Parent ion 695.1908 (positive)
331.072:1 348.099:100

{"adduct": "[2M+H]+", "formula": "C14H16F3N3O2S", "precursor_ion": "C28H33F6N6O4S2+", "instrument": "Bruker timsTOF Pro 2", "collision_energy": "20 eV", "ccs": "241.2"}
